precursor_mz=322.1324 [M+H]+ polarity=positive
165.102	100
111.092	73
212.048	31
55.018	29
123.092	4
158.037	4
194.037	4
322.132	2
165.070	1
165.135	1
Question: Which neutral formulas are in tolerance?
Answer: C9H20ClN9S (+0.1 ppm), C12H21FN3O4P (-0.8 ppm), C11H17F2N5O4 (+0.8 ppm), C16H20ClN3O2 (+2.2 ppm), C14H16FN5O3 (+4.4 ppm); 24 CHNOPSFCl formulas within 5 ppm
Question: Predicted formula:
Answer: C16H20ClN3O2
Question: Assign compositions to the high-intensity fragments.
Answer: 212.048 C10H11ClNO2+, 165.102 C9H13N2O+, 111.092 C6H11N2+
Question: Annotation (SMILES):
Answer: COc1ccc(Cl)cc1NC(=O)CCn1nc(C)c(C)c1C
Question: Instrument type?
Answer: Orbitrap ID-X
Question: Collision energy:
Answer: 30% (normalized)
